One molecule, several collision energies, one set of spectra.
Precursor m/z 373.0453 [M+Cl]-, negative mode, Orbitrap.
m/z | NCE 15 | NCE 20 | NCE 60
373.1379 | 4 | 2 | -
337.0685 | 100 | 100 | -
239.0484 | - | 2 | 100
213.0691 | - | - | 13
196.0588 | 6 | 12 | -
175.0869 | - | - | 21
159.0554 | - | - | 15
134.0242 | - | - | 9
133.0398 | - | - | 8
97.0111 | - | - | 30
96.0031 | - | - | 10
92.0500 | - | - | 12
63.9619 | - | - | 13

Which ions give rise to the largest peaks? 337.0685 C15H17N2O3S2-, 97.0111 C5H5S-, 96.0031 C5H4S-, 92.0500 C6H6N-, 63.9619 O2S-
Formula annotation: C15H18N2O3S2
Can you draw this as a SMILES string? CC(C)NS(=O)(=O)c1ccc(NC(=O)Cc2cccs2)cc1
